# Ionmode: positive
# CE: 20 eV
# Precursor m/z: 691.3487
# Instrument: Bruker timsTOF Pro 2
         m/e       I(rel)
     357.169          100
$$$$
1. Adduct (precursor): [2M+Na]+
2. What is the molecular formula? C20H22N4O
